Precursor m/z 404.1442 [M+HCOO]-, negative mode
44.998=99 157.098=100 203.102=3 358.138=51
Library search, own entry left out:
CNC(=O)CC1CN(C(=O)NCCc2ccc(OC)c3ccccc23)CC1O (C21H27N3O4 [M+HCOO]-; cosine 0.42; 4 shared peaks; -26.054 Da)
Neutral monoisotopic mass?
359.1457
Composition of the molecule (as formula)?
C16H20F3N3O3
Can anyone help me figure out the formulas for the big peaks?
358.138 C16H19F3N3O3-; 157.098 C7H13N2O2-
Mass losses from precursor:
CH2O2 (formic acid from the adduct) to 358.138
rdbe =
7
Translate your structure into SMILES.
CNC(=O)CC1CN(C(=O)NCc2cccc(C(F)(F)F)c2)CC1O
Which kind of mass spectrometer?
Orbitrap ID-X
Which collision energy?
NCE 20
